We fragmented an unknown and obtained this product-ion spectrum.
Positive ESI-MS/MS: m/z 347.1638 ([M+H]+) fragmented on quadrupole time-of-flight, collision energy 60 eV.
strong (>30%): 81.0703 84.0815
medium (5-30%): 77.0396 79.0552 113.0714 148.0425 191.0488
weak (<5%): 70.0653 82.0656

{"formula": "C15H26N2O5S", "smiles": "CN(C1CCN(C(=O)C2CCCC(C(=O)O)C2)CC1)S(C)(=O)=O"}
